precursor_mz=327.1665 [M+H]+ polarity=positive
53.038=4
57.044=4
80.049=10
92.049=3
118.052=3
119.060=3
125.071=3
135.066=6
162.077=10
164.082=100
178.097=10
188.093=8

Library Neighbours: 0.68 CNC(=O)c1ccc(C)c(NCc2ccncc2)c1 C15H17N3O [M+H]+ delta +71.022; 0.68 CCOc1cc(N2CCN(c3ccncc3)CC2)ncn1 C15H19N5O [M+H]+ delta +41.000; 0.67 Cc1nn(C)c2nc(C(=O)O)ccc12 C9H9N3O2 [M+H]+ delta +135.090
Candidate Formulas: C11H23FN4O6 (-2.9 ppm), C15H18N8O (-3.5 ppm), C15H29ClFO2P (+4.4 ppm); 21 CHNOPSFCl formulas within 5 ppm
Formula: C15H18N8O
Precursor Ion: C15H19N8O+
Fragments: 188.093 C9H10N5+, 178.097 C9H12N3O+, 164.082 C8H10N3O+, 162.077 C7H8N5+, 135.066 C6H7N4+, 53.038 C4H5+
Smiles: Cc1nnc2ccc(N3CC(N(C)c4nccn(C)c4=O)C3)nn12
Instrument: Orbitrap ID-X
Collision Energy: NCE 60%
